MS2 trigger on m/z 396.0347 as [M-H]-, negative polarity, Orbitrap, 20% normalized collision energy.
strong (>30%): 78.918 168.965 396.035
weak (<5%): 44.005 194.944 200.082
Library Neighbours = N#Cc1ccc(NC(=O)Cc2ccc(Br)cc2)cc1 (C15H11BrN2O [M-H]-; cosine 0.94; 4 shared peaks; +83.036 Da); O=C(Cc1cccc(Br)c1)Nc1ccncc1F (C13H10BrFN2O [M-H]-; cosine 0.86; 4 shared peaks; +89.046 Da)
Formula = C19H16BrN3O2
Precursor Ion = C19H15BrN3O2-
Rdbe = 13
Smiles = c1cc(-c2ccc(=O)n(C)n2)ccc1NC(=O)Cc1ccc(Br)cc1
